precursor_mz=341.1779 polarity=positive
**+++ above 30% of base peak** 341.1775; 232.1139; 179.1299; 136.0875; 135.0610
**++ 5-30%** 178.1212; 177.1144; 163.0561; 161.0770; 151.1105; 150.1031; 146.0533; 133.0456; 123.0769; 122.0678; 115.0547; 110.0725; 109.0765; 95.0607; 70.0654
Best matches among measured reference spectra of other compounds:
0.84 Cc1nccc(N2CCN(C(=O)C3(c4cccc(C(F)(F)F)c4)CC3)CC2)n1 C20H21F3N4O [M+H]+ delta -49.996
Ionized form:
[M+H]+
What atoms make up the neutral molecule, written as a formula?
C19H21FN4O
Precursor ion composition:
C19H22FN4O+
Assigned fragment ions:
232.1139 C14H15FNO+; 146.0533 C10H7F+; 135.0610 C9H8F+; 115.0547 C9H7+; 70.0654 C4H8N+
Give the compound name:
4-{4-[1-(3-fluorophenyl)cyclopropanecarbonyl]piperazin-1-yl}-2-methylpyrimidine
Can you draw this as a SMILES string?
c1(N2CCN(C(=O)C3(c4cccc(F)c4)CC3)CC2)ccnc(C)n1
Instrument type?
Bruker timsTOF Pro 2
CE:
40 eV
CCS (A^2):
178.3
